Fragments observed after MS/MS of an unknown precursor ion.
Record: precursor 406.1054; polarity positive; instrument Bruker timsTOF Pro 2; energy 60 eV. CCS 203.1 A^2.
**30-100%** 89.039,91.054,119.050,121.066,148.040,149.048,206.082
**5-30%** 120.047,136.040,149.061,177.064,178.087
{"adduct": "[M+H]+", "fragments": "206.082 C11H12NO3+; 149.048 C8H7NO2+; 119.050 C8H7O+; 91.054 C7H7+; 89.039 C7H5+", "diagnostic_ions": "91.054 = benzyl/tropylium", "formula": "C20H20ClNO6", "groups": "ester; amide; methoxy; benzene ring; aryl chloride", "smiles": "COC(=O)Cc1ccc(OCC(=O)Nc2cc3c(cc2Cl)OCCCO3)cc1"}
